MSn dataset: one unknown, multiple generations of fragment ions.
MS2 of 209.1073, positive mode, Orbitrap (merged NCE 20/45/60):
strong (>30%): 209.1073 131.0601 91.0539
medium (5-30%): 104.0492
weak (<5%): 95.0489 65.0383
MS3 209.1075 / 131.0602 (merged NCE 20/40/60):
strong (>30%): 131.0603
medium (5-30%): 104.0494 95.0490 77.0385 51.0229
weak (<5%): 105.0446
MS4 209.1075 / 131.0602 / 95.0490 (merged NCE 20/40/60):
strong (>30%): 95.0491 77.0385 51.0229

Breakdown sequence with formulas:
C14H13N2+, minus C6H6 gives C8H7N2+
{"adduct": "[M+H]+", "formula": "C14H12N2", "np_class": "Alkaloids > Anthranilic acid alkaloids", "smiles": "c1ccc(Cc2nc3ccccc3[nH]2)cc1", "name": "Bendazol"}
